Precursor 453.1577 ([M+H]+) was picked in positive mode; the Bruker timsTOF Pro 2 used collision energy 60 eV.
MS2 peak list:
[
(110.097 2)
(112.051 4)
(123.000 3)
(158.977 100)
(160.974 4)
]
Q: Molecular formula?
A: C20H26Cl2N6O2
Q: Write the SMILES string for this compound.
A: Cn1c(CNC(=O)N2CCCC3(CCN(Cc4ccc(Cl)c(Cl)c4)C3)C2)n[nH]c1=O
